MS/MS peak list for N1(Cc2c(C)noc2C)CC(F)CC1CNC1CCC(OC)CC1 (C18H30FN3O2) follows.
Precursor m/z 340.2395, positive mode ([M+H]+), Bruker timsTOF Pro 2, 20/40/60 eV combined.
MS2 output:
68.050:18[C4H6N+] 82.066:4[C5H8N+] 102.072:48[C5H9FN+] 110.061:63 130.123:2[C7H16NO+] 211.125:59[C11H16FN2O+] 231.188:8[C12H24FN2O+] 340.241:100[C18H31FN3O2+]
CCS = 175.0
